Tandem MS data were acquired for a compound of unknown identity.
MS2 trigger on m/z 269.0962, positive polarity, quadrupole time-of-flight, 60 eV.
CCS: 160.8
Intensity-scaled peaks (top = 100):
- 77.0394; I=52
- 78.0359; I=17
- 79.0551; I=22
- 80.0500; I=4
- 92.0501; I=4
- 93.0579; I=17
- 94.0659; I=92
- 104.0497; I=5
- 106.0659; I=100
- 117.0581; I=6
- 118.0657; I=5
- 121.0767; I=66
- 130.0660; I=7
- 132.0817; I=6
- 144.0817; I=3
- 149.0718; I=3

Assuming [M+H]+, subtracting the adduct gives 269.0962 - 1.0073 = 268.0889 Da for the neutral.
29 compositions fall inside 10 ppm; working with C12H16N2O3S (+2.8 ppm; RDBE 6).
Top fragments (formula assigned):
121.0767 C7H9N2+, loss of C5H8O3S
106.0659 C7H8N+, loss of C5H9NO3S
94.0659 C6H8N+, loss of C6H9NO3S
93.0579 C6H7N+, loss of C6H10NO3S
77.0394 C6H5+, loss of C6H12N2O3S
Verdict: Cc1ccncc1CNC(=O)C1(S(C)(=O)=O)CC1 (formula C12H16N2O3S).
